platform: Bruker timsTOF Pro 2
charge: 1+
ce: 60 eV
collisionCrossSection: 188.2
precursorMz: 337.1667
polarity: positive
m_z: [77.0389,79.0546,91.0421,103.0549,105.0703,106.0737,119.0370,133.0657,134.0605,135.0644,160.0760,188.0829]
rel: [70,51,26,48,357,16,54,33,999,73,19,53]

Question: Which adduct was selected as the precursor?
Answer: [M+H]+
Question: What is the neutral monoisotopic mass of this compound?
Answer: 336.1586
Question: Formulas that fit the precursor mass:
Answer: C11H22ClFN8O (+1.5 ppm), C19H20N4O2 (+2.4 ppm), C18H25ClN2O2 (-3.1 ppm); 43 CHNOPSFCl formulas within 10 ppm
Question: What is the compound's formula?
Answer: C19H20N4O2
Question: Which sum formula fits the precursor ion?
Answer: C19H21N4O2+
Question: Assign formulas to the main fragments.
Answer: 134.0605 C8H8NO+, 105.0703 C8H9+, 77.0389 C6H5+
Question: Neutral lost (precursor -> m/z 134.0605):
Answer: C11H13N3O
Question: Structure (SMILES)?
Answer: COc1ccc(-c2nc(CNC(=O)Cc3ccc(C)cc3)n[nH]2)cc1
